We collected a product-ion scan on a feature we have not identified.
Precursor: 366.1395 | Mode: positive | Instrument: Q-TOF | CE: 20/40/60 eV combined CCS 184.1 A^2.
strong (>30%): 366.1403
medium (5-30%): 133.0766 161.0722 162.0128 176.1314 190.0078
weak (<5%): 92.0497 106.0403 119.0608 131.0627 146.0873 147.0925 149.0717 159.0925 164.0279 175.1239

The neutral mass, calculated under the [M+H]+ assumption, is 366.1395 - 1.0073 = 365.1322 Da.
Of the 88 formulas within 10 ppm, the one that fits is C19H19N5OS (+3.3 ppm, RDBE 13).
Annotated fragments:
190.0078 C8H4N3OS+, loss of C11H16N2
176.1314 C11H16N2+, loss of C8H4N3OS
162.0128 C7H4N3S+, loss of C12H16N2O
161.0722 C9H9N2O+, loss of C10H11N3S
133.0766 C8H9N2+, loss of C11H11N3OS
These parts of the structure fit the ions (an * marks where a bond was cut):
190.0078 *C(=O)c1cnc(-c2ncccn2)s1
176.1314 *N1CC(C)CN(C)c2ccccc21
162.0128 *c1cnc(-c2ncccn2)s1
The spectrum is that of 1,3-dimethyl-5-[2-(pyrimidin-2-yl)-1,3-thiazole-5-carbonyl]-2,3,4,5-tetrahydro-1H-1,5-benzodiazepine, C19H19N5OS, SMILES N1(C)CC(C)CN(C(=O)c2cnc(-c3ncccn3)s2)c2ccccc21.
